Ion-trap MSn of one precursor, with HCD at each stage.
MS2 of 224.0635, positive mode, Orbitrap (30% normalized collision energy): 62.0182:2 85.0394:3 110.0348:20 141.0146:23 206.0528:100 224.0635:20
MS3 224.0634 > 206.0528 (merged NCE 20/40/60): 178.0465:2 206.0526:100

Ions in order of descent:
C10H8F2N3O+ -(H2O)-> C10H6F2N3+
Question: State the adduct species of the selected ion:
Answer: [M+H]+
Question: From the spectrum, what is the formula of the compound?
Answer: C10H7F2N3O
Question: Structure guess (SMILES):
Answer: Fc1cccc(F)c1C(=O)Nc1ccn[nH]1
Question: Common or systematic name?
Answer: CRAC intermediate 1
